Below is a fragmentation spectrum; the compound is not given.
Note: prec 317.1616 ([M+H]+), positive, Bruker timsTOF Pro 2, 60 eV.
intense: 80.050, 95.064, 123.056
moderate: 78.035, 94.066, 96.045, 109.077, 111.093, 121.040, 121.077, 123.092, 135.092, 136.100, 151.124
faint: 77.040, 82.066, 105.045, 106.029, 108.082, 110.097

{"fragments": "151.124 C9H15N2+, 123.056 C6H7N2O+, 109.077 C6H9N2+, 80.050 C5H6N+, 78.035 C5H4N+", "formula": "C16H20N4O3", "rdbe": "9", "groups": "carboxylic acid; amide; pyridine; pyrazole", "smiles": "CCC(NC(=O)c1cc(C(=O)O)ccn1)c1c(C)nn(C)c1C"}
